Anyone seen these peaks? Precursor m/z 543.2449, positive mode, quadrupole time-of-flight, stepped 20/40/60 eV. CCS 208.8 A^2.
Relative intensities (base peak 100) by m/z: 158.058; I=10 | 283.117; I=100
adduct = [2M+Na]+
neutral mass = 260.1273
formula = C13H16N4O2
rdbe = 8
smiles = Cc1cc(C)c(CNC(=O)Cn2cccn2)c(=O)[nH]1
